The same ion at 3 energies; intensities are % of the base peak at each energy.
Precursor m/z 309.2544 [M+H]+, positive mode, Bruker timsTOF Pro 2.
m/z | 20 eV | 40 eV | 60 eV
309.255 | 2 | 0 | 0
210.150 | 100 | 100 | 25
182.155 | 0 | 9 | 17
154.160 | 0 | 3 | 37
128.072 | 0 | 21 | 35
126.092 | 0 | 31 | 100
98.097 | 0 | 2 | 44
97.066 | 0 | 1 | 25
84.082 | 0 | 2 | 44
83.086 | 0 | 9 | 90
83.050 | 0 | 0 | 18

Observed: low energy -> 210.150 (C12H20NO2+) base peak; high energy -> 126.092 (C7H12NO+) base peak.
- Fragment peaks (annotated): 210.150 C12H20NO2+, 182.155 C11H20NO+, 154.160 C10H20N+, 128.072 C6H10NO2+, 126.092 C7H12NO+, 98.097 C6H12N+, 97.066 C6H9O+, 84.082 C5H10N+
- Formula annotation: C18H32N2O2
- Annotation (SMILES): N1(C(=O)C(C)C(C)C(=O)N2CCC(C)(C)C2)CCC(C)(C)C1
- Which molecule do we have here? 1,4-bis(3,3-dimethylpyrrolidin-1-yl)-2,3-dimethylbutane-1,4-dione
